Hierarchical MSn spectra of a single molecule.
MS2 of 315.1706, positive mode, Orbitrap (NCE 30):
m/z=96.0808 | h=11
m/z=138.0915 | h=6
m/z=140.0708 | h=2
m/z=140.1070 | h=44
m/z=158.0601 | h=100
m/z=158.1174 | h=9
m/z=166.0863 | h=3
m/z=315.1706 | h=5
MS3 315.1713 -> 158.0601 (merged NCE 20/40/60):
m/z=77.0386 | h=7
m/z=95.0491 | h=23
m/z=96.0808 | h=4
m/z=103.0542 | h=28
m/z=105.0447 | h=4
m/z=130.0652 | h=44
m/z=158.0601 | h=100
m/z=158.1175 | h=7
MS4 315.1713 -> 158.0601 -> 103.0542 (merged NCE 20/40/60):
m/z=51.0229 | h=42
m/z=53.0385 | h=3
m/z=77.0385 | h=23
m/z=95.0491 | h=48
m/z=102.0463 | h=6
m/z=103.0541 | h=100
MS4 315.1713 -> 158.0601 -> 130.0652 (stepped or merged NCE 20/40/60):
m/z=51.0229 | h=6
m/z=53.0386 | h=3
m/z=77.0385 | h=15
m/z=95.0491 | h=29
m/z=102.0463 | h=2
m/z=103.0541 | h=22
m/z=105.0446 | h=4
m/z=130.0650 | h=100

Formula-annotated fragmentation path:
C18H23N2O3+ -(C8H15NO2)-> C10H8NO+ -(C2HNO)-> C8H7+
C18H23N2O3+ -(C8H15NO2)-> C10H8NO+ -(CO)-> C9H8N+
ADDUCT: [M+H]+
FORMULA: C18H22N2O3
SMILES: Cc1[nH]c2ccccc2c1C(=O)N1CCCC(CCC(=O)O)C1
